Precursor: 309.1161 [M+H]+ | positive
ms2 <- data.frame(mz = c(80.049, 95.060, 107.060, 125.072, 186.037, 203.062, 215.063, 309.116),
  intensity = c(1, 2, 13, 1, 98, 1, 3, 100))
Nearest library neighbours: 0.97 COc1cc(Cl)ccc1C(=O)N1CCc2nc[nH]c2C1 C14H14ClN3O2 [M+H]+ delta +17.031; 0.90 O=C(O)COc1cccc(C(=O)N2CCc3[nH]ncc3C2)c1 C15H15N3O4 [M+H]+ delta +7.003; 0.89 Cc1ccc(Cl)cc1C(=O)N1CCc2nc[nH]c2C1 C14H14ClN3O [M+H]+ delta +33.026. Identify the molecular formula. C14H14F2N4O2. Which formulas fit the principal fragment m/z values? 186.037 C8H6F2NO2+; 107.060 C6H7N2+. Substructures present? amide, pyridine, pyrazole. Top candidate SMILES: O=C(c1cccnc1OCC(F)F)N1CCc2[nH]ncc2C1. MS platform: Bruker timsTOF Pro 2. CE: 20 eV. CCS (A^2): 165.7.
